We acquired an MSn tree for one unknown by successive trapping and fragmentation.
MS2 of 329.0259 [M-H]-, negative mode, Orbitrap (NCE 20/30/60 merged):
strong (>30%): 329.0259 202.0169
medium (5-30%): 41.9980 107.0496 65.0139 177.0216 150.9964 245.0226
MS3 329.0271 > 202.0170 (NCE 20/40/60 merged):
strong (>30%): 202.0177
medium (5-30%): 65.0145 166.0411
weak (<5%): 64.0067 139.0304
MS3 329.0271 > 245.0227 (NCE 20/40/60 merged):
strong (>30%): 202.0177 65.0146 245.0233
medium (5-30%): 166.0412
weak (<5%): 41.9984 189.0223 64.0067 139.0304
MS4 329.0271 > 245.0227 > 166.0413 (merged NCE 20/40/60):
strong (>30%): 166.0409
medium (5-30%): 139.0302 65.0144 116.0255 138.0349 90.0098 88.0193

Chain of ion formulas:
C15H10ClN4OS- -(C5H5NOS)-> C10H5ClN3-
C15H10ClN4OS- -(C4H4S)-> C11H6ClN4O- -(CH2ClNO)-> C10H4N3-
Formula: C15H11ClN4OS
Smiles: O=C(NN=Cc1cn[nH]c1-c1ccc(Cl)cc1)c1cccs1
